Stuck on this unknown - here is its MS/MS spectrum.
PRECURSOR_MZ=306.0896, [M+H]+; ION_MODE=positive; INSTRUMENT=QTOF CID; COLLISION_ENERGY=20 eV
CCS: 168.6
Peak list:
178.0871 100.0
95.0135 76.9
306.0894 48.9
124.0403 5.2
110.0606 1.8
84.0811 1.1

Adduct [M+H]+ -> M = 306.0896 - 1.0073 = 305.0823 Da
Taking C16H16ClNO3 from the 55 candidates at 10 ppm (+1.5 ppm error, RDBE 9).
Diagnostic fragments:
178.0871 C10H12NO2+, loss of C6H5ClO
124.0403 C6H6NO2+, loss of C10H11ClO
95.0135 C5H3O2+, loss of C11H14ClNO
The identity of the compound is O=C(c1ccoc1)N1CCC(Oc2ccccc2Cl)CC1, formula C16H16ClNO3.
